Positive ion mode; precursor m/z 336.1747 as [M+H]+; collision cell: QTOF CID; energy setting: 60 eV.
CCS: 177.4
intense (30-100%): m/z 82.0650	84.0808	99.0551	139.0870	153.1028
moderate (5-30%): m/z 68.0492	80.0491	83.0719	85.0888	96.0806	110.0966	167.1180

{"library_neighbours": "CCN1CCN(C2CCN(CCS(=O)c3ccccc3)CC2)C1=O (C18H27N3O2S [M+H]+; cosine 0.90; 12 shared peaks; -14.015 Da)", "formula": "C17H25N3O2S", "smiles": "CN1CCN(C2CCN(CCS(=O)c3ccccc3)CC2)C1=O"}
